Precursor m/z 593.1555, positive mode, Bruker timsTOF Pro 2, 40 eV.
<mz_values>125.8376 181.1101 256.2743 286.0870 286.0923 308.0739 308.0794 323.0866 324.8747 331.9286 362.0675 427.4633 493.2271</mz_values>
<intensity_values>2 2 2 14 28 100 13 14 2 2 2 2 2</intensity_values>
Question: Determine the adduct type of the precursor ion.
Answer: [2M+Na]+
Question: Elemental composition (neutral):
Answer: C11H10F3N5O
